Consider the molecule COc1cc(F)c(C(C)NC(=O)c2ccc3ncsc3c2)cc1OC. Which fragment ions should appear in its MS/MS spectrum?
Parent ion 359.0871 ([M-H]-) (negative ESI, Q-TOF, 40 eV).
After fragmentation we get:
+++ (> 30 %): 134.007 309.035 294.011 329.041 266.024 159.002 135.045 140.028
Collision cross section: 189.1
